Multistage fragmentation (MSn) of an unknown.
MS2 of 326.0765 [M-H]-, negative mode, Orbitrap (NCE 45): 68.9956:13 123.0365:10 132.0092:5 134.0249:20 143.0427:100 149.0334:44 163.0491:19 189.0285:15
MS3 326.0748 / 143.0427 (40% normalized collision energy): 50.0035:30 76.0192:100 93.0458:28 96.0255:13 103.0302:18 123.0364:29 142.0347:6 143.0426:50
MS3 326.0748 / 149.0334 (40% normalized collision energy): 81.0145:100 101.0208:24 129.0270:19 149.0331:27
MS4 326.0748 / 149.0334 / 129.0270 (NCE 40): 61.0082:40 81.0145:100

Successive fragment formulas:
C14H11F3N3O3-, minus C8H6FNO3 gives C6H5F2N2-
C14H11F3N3O3-, minus C9H7NO3 gives C5H4F3N2-, minus FH gives C5H3F2N2-
Formula: C14H12F3N3O3. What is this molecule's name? N-(1,3-benzodioxol-5-yl)-2-[5-methyl-3-(trifluoromethyl)-1H-pyrazol-1-yl]acetamide. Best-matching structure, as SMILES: c1(NC(=O)Cn2nc(C(F)(F)F)cc2C)ccc2c(c1)OCO2.
